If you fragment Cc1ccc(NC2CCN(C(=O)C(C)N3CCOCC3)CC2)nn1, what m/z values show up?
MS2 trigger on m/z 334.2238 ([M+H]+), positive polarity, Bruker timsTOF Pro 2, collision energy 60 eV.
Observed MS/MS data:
m/z  Relative
114.0922  999
70.0656  102
84.0810  59
86.0968  24
CCS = 174.2
